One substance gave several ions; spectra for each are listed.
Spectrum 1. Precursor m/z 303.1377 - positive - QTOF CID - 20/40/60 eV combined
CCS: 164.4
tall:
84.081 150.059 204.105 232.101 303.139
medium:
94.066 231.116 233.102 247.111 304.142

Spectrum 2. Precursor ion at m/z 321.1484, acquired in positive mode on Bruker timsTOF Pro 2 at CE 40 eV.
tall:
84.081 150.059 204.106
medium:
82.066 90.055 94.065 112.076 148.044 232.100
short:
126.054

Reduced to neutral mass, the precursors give 320.1410 from 303.1377 as [M+H-H2O]+, 320.1411 from 321.1484 as [M+H]+.
1. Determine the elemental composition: C13H24N2O5S
2. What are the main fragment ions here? from the [M+H-H2O]+ precursor, 232.101 C10H18NO3S+; 204.105 C9H18NO2S+; 150.059 C5H12NO2S+; 94.066 C6H8N+; 84.081 C5H10N+
3. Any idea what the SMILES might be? C(C)CCS(=O)(=O)N1CCC(C(=O)NCCC(=O)O)CC1
4. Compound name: 3-{[1-(butane-1-sulfonyl)piperidin-4-yl]formamido}propanoic acid
